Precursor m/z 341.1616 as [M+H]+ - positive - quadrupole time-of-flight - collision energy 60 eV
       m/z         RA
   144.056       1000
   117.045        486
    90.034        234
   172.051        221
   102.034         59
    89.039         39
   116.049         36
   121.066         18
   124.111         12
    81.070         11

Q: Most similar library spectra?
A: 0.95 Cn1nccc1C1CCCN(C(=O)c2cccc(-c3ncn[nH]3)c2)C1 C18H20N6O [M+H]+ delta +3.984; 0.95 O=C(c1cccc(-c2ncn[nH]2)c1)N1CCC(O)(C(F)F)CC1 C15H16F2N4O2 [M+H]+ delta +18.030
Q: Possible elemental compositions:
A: C18H20N4O3 (+2.3 ppm), C16H22F2N4S (+2.9 ppm), C12H21N8O2P (+5.3 ppm), C16H19F3N4O (+9.5 ppm); 48 CHNOPSFCl formulas within 10 ppm
Q: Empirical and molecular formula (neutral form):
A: C18H20N4O3
Q: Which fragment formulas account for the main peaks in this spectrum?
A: 172.051 C9H6N3O+; 144.056 C8H6N3+; 102.034 C7H4N+; 90.034 C6H4N+; 89.039 C7H5+
Q: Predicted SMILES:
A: c1cc(-c2ncn[nH]2)ccc1C(=O)N1C(C(=O)O)CC2CCCCC21
Q: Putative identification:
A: 1-[4-(1H-1,2,4-triazol-5-yl)benzoyl]-octahydro-1H-indole-2-carboxylic acid
